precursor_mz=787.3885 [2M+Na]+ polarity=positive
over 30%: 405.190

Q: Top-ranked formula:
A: C21H26N4O3
Q: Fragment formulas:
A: 405.190 C21H26N4NaO3+
Q: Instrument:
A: Bruker timsTOF Pro 2
Q: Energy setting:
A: 40 eV
Q: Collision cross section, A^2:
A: 279.9
